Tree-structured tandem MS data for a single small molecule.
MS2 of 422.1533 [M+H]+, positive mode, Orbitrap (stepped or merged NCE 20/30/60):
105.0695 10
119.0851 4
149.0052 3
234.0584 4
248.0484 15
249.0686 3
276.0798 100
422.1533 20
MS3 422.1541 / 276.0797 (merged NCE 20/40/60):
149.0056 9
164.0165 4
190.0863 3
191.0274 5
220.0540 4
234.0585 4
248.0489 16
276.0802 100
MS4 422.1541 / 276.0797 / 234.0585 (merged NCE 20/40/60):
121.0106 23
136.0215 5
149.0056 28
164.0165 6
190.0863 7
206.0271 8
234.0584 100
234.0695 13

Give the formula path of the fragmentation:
C23H24N3O3S+, minus C10H10O gives C13H14N3O2S+, minus CH2N2 gives C12H12NO2S+
Based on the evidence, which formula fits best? C23H23N3O3S. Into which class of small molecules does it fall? Benzoxazines / Benzoxazinones. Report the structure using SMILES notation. CCN1C(=O)COc2ccc(-c3csc(NC(=O)CCc4ccc(C)cc4)n3)cc21.
